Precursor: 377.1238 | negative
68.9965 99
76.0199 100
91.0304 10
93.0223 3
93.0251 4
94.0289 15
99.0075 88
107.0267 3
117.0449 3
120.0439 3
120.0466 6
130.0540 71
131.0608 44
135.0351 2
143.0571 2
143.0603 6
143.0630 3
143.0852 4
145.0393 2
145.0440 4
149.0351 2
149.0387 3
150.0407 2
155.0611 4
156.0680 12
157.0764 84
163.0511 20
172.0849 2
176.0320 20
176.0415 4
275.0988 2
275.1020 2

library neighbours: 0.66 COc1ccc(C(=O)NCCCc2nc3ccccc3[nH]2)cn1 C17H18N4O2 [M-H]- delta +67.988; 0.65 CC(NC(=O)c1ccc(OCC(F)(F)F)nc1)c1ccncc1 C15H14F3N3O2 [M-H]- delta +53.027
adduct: [M-H]-
formula: C18H17F3N4O2
name: N-[3-(1H-1,3-benzodiazol-2-yl)propyl]-6-(2,2,2-trifluoroethoxy)pyridine-3-carboxamide
smiles: O=C(NCCCc1nc2ccccc2[nH]1)c1ccc(OCC(F)(F)F)nc1
instrument: Bruker timsTOF Pro 2
collision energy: 60 eV
ccs: 187.9
